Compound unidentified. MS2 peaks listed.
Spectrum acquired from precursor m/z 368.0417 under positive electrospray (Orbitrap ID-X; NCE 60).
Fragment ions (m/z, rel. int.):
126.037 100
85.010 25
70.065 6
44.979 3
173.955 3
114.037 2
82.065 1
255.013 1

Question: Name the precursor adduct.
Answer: [M+H]+
Question: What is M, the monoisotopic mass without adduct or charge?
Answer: 367.0354
Question: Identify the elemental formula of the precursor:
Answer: C15H19BrN3OS+
Question: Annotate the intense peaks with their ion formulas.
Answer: 126.037 C6H8NS+; 70.065 C4H8N+
Question: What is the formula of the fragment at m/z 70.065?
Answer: C4H8N+
Question: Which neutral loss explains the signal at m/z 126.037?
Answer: C9H11BrN2O
Question: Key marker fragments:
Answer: 70.065 = pyrrolinium (proline/pyrrolidine immonium)
Question: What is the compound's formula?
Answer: C15H18BrN3OS
Question: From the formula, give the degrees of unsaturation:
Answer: 8
Question: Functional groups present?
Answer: tertiary amine; pyridine; pyrrolidine; thiazole; aryl bromide
Question: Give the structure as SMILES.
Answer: Cc1nc(C)c(CN2CCC(Oc3ccncc3Br)C2)s1
Question: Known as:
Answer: 3-bromo-4-({1-[(2,4-dimethyl-1,3-thiazol-5-yl)methyl]pyrrolidin-3-yl}oxy)pyridine
